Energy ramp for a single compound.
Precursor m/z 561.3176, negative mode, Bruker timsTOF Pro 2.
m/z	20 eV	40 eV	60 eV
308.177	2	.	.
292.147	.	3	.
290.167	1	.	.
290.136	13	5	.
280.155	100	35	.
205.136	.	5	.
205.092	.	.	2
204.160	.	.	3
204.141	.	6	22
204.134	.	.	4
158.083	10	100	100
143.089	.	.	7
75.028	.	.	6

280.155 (C15H22NO4-) is most intense at low collision energy but is overtaken by 158.083 (C7H12NO3-) at high collision energy.
{"adduct": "[2M-H]-", "fragments": "280.155 C15H22NO4-, 204.141 C13H18NO-, 158.083 C7H12NO3-", "formula": "C15H23NO4", "smiles": "COC1CC(CC(=O)O)N(C(=O)CC2=CCCCC2)C1"}
